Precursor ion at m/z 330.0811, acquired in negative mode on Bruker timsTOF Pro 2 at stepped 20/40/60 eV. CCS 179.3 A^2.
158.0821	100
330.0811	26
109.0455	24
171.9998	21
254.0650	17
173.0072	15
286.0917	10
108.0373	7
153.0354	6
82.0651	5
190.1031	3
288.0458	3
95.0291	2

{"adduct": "[M-H]-", "formula": "C14H18FNO5S", "neutral_losses": "CO2 (carbon dioxide) to 286.0917", "smiles": "COCC1(C(=O)O)CCCN1S(=O)(=O)Cc1cccc(F)c1"}
